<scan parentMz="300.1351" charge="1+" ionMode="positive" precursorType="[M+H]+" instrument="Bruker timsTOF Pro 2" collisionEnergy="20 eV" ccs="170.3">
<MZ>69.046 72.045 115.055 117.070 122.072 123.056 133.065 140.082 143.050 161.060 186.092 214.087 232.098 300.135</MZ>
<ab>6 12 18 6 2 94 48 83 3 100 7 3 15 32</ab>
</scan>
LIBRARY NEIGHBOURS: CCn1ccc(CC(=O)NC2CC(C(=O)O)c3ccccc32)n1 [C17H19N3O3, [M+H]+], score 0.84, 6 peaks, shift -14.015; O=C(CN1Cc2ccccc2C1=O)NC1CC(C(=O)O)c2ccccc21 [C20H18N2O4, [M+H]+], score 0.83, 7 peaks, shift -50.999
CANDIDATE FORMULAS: C16H17N3O3 (+2.8 ppm), C11H23FNO5P (-6.6 ppm), C11H23F2N3S2 (-7.8 ppm); 30 CHNOPSFCl formulas within 10 ppm
FORMULA: C16H17N3O3
SMILES: O=C(CCn1cccn1)NC1CC(C(=O)O)c2ccccc21
